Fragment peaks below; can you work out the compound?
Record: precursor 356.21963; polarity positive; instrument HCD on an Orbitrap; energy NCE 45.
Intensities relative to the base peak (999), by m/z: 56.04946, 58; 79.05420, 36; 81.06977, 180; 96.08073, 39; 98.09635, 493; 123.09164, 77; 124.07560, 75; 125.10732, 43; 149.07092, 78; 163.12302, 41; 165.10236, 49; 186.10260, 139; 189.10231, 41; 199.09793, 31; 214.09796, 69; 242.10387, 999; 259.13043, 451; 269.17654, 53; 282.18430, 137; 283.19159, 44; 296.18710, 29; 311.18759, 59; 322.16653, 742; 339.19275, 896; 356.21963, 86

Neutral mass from [M+H]+: 356.21963 - 1.0073 = 355.2124 Da.
Against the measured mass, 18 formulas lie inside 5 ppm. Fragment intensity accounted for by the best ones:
C18H25N7O +0.8 ppm, 85%
C15H34FN3OS2 -1.1 ppm, 81%
C18H33N3S2 +2.1 ppm, 83%
The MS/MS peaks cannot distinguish C18H25N7O from C18H33N3S2. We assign C18H25N7O (+0.8 ppm error, RDBE 10).
What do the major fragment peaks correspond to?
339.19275 C18H23N6O+, loss of ammonia (H3N)
322.16653 C18H20N5O+, loss of H6N2
259.13043 C12H15N6O+, loss of C6H11N
242.10387 C12H12N5O+, loss of C6H14N2
123.09164 C7H11N2+, loss of C11H15N5O
98.09635 C6H12N+, loss of C12H14N6O
96.08073 C6H10N+, loss of C12H16N6O
81.06977 C6H9+, loss of C12H17N7O
56.04946 C3H6N+, loss of C15H20N6O
Cleaved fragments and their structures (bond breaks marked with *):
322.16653 *C(=O)c1nnc(NC2CCCCC2*)cc1Nc1ccc(C)c(C)n1
259.13043 *Nc1cc(Nc2ccc(C)c(C)n2)c(C(N)=O)nn1
242.10387 *c1cc(Nc2ccc(C)c(C)n2)c(C(N)=O)nn1
123.09164 *Nc1ccc(C)c(C)n1
Output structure C1CCCC(N)C1Nc1cc(Nc2ccc(C)c(C)n2)c(C(N)=O)nn1, formula C18H25N7O.
